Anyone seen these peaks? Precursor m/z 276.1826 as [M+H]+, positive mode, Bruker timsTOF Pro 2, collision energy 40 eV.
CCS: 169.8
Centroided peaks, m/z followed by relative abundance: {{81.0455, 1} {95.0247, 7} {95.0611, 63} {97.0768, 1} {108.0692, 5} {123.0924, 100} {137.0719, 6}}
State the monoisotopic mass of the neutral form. 275.1746. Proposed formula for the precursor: C14H22N5O+. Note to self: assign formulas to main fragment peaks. 137.0719 C7H9N2O+, 123.0924 C7H11N2+, 108.0692 C6H8N2+, 95.0611 C5H7N2+, 95.0247 C4H3N2O+. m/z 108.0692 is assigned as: C6H8N2+. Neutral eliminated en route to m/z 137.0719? C7H13N3. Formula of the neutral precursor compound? C14H21N5O. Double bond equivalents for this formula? 7. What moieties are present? amide; imidazole; pyrazole. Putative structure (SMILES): CCn1ccnc1C(C)NC(=O)c1ccn(C(C)C)n1.
